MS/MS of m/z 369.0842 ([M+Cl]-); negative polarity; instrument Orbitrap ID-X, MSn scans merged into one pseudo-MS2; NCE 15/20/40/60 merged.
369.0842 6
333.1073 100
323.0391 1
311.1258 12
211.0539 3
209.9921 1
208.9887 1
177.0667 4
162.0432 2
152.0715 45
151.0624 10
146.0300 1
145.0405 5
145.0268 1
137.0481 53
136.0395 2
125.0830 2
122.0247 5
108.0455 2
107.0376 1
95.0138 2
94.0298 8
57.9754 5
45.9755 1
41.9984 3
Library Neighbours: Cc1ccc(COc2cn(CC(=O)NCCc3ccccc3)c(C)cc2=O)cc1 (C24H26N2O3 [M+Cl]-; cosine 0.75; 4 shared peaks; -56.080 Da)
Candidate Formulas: C17H19FN2O2S (-1.0 ppm), C12H22F3O5P (-2.7 ppm), C12H14N8O4 (+3.0 ppm); 35 CHNOPSFCl formulas within 5 ppm
Formula: C17H19FN2O2S
Fragments: 333.1073 C17H18FN2O2S-, 152.0715 C8H10NO2-, 57.9754 CNS-
Smiles: COc1cc(NC(=S)NCCc2ccc(F)cc2)cc(OC)c1
